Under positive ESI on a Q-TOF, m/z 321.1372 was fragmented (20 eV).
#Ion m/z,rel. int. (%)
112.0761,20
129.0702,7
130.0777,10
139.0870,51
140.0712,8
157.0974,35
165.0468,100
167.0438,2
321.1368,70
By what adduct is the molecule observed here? [M+H]+. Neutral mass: 320.1292. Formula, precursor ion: C17H22ClN2O2+. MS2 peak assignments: 165.0468 C10H10Cl+; 157.0974 C7H13N2O2+; 139.0870 C7H11N2O+; 130.0777 C10H10+; 112.0761 C6H10NO+. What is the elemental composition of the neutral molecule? C17H21ClN2O2. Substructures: amide; lactam; benzene ring; aryl chloride. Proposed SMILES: CN1CCC(C)(C(=O)NC2CC(c3cccc(Cl)c3)C2)C1=O.
